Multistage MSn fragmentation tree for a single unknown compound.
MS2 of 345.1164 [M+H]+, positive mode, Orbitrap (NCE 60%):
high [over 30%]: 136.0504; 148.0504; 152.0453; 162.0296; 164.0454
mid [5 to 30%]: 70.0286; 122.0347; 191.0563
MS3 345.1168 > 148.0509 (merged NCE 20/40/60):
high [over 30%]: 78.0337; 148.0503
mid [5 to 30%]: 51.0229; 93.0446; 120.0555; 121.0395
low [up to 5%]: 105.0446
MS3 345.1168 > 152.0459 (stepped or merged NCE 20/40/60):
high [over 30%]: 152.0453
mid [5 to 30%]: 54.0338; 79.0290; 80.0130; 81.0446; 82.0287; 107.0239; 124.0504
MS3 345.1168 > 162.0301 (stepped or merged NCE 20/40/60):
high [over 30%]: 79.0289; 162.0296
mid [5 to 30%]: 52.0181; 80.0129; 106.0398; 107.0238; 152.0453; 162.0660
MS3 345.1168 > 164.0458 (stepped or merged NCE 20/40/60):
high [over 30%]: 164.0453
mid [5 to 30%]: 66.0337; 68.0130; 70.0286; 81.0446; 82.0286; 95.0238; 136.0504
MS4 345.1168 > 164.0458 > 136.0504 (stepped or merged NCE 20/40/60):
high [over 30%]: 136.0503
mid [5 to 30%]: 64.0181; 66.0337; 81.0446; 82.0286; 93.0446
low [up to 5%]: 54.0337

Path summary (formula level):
C14H16F3N4O3+ -(C7H12F3NO)-> C7H4N3O2+
C14H16F3N4O3+ -(C7H10F3NO)-> C7H6N3O2+ -(CO)-> C6H6N3O+
{"formula": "C14H15F3N4O3", "smiles": "CC1(C)CN(C(=O)c2cnc3[nH]c(=O)[nH]c3c2)CC(C(F)(F)F)O1"}
